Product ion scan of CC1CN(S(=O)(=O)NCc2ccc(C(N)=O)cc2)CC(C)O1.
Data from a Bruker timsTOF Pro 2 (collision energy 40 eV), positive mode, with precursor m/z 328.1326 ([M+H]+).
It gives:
w [<5%]:
104.0245
m [5-30%]:
77.0400, 83.0733, 84.0811, 95.0608, 103.0552, 121.0529, 134.0608, 136.0785, 138.9949, 160.1026, 208.0475, 213.0366
s [>30%]:
106.0652
CCS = 181.9
